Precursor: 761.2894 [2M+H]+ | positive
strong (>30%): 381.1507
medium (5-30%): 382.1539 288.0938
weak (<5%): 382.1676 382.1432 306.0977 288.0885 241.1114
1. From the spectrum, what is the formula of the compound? C19H20N6OS
2. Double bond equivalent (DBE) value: 13
3. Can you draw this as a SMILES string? O=C(Nc1ccccc1)c1ccc(N2CCN(Cc3cscn3)CC2)nn1
4. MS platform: Bruker timsTOF Pro 2
5. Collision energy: 40 eV
6. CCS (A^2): 268.1
